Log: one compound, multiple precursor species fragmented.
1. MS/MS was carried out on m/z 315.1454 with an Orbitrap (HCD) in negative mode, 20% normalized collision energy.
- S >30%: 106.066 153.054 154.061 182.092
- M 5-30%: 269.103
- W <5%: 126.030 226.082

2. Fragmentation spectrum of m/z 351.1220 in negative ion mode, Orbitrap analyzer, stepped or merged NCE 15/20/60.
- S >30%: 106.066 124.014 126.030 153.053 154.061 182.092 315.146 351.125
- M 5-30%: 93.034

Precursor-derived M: 316.1527 from 315.1454 as [M-H]-; 316.1526 from 351.1220 as [M+Cl]-.
{"formula": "C16H20N4O3", "fragments": "from the [M-H]- precursor, 269.103 C14H13N4O2-, 182.092 C8H12N3O2-, 154.061 C6H8N3O2-, 153.054 C6H7N3O2-, 106.066 C7H8N-", "smiles": "CCOc1ncc(NC(=O)Nc2ccccc2C)c(OCC)n1"}
